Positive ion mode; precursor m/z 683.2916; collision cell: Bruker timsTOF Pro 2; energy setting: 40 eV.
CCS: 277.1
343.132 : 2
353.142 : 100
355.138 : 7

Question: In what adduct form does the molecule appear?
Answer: [2M+Na]+
Question: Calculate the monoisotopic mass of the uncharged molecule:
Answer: 330.1514
Question: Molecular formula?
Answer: C17H22N4OS
Question: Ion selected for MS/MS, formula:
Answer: C34H44N8NaO2S2+
Question: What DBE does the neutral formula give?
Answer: 9
